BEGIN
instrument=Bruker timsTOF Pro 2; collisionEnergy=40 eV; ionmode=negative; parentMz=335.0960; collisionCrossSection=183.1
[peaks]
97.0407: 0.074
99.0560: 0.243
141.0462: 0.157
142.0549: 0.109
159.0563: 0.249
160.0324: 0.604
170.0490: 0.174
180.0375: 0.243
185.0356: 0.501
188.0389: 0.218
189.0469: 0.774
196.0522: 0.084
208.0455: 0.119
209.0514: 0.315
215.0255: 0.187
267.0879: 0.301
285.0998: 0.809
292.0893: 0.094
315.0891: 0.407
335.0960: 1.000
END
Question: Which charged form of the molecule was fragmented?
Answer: [M-H]-
Question: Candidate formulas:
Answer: C15H14F2N4O3 (-0.4 ppm), C17H20O5S (+0.4 ppm), C12H18ClF5N2O (+1.5 ppm), C16H18FN2O3P (-1.9 ppm), C14H22Cl2N2O3 (+7.5 ppm); 83 CHNOPSFCl formulas within 10 ppm
Question: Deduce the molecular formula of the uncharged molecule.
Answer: C15H14F2N4O3
Question: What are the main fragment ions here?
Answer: 315.0891 C15H12FN4O3-; 285.0998 C14H13N4O3-; 267.0879 C14H11N4O2-; 189.0469 C10H6FN2O-; 185.0356 C10H5N2O2-
Question: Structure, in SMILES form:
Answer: O=C1CN(C(=O)c2c[nH]nc2-c2cccc(OC(F)F)c2)CCN1
Question: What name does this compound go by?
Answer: 4-{3-[3-(difluoromethoxy)phenyl]-1H-pyrazole-4-carbonyl}piperazin-2-one
